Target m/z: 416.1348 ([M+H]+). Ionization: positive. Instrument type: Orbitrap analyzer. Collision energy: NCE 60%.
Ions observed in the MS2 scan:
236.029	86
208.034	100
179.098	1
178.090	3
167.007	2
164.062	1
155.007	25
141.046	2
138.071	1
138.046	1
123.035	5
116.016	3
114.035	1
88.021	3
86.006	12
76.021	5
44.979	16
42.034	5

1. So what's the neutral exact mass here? 415.1278
2. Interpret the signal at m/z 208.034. C9H7FN3S+
3. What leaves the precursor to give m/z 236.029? C10H13FN2
4. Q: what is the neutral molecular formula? C20H19F2N5OS
5. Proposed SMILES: c1cc(F)ccc1N1CCN(C(=O)c2sc(Nc3ccc(F)cn3)nc2C)CC1
6. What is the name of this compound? 5-FLUORO-N-{5-[4-(4-FLUOROPHENYL)PIPERAZINE-1-CARBONYL]-4-METHYL-1,3-THIAZOL-2-YL}PYRIDIN-2-AMINE
